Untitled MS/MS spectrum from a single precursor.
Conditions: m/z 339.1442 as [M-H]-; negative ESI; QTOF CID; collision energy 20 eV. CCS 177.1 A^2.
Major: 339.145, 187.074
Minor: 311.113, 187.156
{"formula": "C16H19F3N4O", "smiles": "c1ccc(C(C)(C)C(=O)NCc2nncn2CC)cc1C(F)(F)F", "name": "N-[(4-ethyl-4H-1,2,4-triazol-3-yl)methyl]-2-methyl-2-[3-(trifluoromethyl)phenyl]propanamide"}
